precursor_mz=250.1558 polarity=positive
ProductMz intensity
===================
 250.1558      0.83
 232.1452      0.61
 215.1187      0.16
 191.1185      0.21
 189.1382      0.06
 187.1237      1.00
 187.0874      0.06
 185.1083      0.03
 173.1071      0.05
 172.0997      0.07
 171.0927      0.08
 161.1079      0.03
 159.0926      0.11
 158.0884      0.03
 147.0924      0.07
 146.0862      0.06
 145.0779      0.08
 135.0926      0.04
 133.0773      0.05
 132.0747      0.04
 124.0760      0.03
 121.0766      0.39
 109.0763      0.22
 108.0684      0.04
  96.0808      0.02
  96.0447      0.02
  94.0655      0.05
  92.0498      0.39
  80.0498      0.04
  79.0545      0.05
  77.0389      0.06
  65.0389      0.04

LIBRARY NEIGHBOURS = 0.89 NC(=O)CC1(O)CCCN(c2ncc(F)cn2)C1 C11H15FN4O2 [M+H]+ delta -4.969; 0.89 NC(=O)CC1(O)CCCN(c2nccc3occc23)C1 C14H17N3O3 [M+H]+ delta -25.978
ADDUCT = [M+H]+
FORMULA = C13H19N3O2
SMILES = Cc1ccnc(N2CCCC(O)(CC(N)=O)C2)c1
INSTRUMENT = Bruker timsTOF Pro 2
COLLISION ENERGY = stepped 20/40/60 eV
CCS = 151.4
